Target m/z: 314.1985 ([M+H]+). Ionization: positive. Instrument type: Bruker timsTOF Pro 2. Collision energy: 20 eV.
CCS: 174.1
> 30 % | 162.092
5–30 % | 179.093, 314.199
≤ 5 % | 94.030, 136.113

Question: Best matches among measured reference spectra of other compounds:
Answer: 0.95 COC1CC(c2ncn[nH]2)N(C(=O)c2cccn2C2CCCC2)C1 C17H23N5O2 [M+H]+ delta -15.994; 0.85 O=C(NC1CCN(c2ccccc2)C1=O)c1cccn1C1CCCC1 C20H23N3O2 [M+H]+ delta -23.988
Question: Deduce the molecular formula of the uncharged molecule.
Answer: C17H23N5O
Question: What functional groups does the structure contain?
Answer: amide, piperidine
Question: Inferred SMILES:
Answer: O=C(c1cccn1C1CCCC1)N1CCCCC1c1nc[nH]n1
